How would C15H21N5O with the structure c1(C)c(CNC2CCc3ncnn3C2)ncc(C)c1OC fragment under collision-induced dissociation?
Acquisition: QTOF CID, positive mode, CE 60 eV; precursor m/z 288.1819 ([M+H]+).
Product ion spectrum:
Product m/z,relative abundance
77.0388,100
91.0545,53
93.0703,56
94.0418,7
106.0653,7
120.0812,44
136.0762,8
150.0921,13
Ion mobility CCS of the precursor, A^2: 163.8
